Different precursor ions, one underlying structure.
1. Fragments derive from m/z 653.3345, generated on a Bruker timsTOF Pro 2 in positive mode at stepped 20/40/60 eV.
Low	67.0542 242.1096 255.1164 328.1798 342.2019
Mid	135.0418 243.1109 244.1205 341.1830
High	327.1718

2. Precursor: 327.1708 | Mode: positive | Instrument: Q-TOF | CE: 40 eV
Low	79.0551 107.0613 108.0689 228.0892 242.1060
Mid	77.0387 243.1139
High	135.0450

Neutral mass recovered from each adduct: 326.1636 from 653.3345 as [2M+H]+; 326.1635 from 327.1708 as [M+H]+.
So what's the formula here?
C19H22N2O3
Annotate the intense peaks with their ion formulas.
from the [2M+H]+ precursor, 327.1718 C19H23N2O3+; 243.1109 C14H15N2O2+; 67.0542 C5H7+
Molecular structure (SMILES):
c1cc(NC2CCOCC2)ccc1NC(=O)c1ccccc1OC
